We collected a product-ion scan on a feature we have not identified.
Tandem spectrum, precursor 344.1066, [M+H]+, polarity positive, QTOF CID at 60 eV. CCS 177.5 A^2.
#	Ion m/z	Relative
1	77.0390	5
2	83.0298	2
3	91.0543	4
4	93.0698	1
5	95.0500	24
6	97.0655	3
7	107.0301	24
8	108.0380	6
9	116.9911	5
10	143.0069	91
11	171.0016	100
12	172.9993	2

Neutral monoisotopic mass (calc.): 343.0987
Formula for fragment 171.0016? C8H5ClFO+
Which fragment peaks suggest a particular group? 77.0390 = phenyl
MolecularFormula: C16H19ClFNO4
Rings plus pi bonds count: 7
Which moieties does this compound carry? carboxylic acid; amide; benzene ring; aryl fluoride; aryl chloride
Structure, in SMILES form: Cc1cc(C(=O)NCC(C(=O)O)C2CCOCC2)c(Cl)cc1F
